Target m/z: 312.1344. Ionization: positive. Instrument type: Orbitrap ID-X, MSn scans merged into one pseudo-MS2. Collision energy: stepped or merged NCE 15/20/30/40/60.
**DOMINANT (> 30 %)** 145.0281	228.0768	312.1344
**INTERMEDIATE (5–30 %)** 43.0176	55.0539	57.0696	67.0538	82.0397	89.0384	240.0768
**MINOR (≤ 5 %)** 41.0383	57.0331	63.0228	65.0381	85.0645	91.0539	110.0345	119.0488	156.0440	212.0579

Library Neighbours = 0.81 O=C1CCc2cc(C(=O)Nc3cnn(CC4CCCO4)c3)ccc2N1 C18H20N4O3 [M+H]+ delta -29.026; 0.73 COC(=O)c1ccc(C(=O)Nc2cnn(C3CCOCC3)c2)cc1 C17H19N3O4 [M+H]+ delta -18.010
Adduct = [M+H]+
Neutral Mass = 311.1270
Candidate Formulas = C8H19FN7O3P (+0.1 ppm), C17H17N3O3 (+0.4 ppm), C9H18F5N3O3 (+0.9 ppm), C10H23ClN5O2P (-2.1 ppm); 19 CHNOPSFCl formulas within 5 ppm
Formula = C17H17N3O3
Fragments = 240.0768 C13H10N3O2+; 228.0768 C12H10N3O2+; 145.0281 C9H5O2+
Diagnostic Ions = 57.0696 = butyl cation
Groups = amide, benzene ring, furan, pyrazole
Smiles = O=C(Nc1cnn(C2CCOCC2)c1)c1cc2ccccc2o1
